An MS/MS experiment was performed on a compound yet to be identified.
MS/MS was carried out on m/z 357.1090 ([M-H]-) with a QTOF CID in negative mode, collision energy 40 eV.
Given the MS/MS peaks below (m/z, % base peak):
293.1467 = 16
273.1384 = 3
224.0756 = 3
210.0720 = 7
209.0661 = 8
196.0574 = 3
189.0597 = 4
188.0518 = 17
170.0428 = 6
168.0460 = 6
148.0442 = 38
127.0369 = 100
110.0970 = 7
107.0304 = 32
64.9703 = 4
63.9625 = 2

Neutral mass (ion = [M-H]-): 357.1090 + 1.0073 = 358.1163 Da.
Of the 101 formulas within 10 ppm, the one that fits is C16H20F2N2O3S (0.0 ppm, RDBE 7).
Given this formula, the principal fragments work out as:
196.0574 C10H8F2NO-, loss of C6H11NO2S
188.0518 C11H7FNO-, loss of C5H12FNO2S
170.0428 C8H6F2NO-, loss of C8H13NO2S
168.0460 C11H6NO-, loss of C5H13F2NO2S
148.0442 C5H10NO2S-, loss of C11H9F2NO
127.0369 C7H5F2-, loss of C9H14N2O3S
107.0304 C7H4F-, loss of C9H15FN2O3S
64.9703 HO2S-, loss of C16H18F2N2O
Each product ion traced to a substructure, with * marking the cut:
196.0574 *CN(C*)C(=O)c1ccc(C(F)F)cc1
170.0428 *N(*)C(=O)c1ccc(C(F)F)cc1
148.0442 *S(=O)(=O)NC1CCCC1
127.0369 *c1ccc(C(F)F)cc1
This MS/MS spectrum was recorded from O=C(c1ccc(C(F)F)cc1)N1CC(S(=O)(=O)NC2CCCC2)C1, which has the formula C16H20F2N2O3S.
